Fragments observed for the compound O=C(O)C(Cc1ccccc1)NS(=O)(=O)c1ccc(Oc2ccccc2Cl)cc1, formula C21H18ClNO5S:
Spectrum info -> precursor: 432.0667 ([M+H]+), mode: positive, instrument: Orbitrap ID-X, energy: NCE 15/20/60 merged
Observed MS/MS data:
* 120.0803;100 "C8H10N+"
* 168.0568;33
* 386.0611;32 "C20H17ClNO3S+"
* 266.9874;28 "C12H8ClO3S+"
* 97.0103;21 "C5H5S+"
* 175.0306;19 "C11H8Cl+"
* 103.0538;9 "C8H7+"
* 219.0211;8
* 91.0538;7 "C7H7+"
* 231.0314;6
